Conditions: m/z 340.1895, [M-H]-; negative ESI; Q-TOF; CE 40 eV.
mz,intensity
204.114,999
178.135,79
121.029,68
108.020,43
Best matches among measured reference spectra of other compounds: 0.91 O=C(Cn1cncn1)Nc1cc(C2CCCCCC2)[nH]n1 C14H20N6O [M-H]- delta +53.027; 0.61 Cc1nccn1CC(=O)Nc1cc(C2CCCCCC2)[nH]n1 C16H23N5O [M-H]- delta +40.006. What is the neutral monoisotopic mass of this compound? 341.1964. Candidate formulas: C17H23N7O (+1.1 ppm), C22H25F2N (+3.7 ppm), C15H28N5O2P (-3.8 ppm), C12H23F4N7 (+4.9 ppm), C14H27N7OS (-8.8 ppm); 31 CHNOPSFCl formulas within 10 ppm. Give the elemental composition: C17H23N7O. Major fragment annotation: 204.114 C11H14N3O-; 178.135 C10H16N3-; 108.020 C4H2N3O-. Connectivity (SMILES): N#CCCn1ccc(NC(=O)Nc2cc(CC3CCCCC3)n[nH]2)n1.
